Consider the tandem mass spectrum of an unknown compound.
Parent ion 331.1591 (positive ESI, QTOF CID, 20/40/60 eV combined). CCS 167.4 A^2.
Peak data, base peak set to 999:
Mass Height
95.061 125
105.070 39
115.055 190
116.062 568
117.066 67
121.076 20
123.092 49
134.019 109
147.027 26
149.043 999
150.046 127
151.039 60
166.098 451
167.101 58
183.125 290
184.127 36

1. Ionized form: [M+H]+
2. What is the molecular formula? C17H22N4OS
3. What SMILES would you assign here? Cc1[nH]ncc1CCCNC(=O)NC1CCSc2ccccc21
